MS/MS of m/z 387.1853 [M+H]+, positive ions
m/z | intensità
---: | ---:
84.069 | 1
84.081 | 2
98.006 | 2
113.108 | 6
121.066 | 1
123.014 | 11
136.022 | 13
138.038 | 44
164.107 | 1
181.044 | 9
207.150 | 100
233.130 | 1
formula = C20H26N4O2S
rdbe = 10
smiles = C1CN(CCOc2ccccc2)CCN1C(=O)NC(c1nccs1)C1CC1
instrument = Bruker timsTOF Pro 2
collision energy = stepped 20/40/60 eV
ccs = 196.5
